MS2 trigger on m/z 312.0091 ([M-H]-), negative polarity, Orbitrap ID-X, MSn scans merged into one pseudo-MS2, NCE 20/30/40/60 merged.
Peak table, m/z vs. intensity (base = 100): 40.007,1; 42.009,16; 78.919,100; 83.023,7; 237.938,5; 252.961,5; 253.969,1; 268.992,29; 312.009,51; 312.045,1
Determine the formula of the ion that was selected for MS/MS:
C10H11BrN5O2-
Propose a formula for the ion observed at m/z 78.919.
Br-
Molecular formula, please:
C10H12BrN5O2
Sum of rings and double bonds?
7
SMILES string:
COc1cc(CNc2nn[nH]n2)cc(Br)c1OC
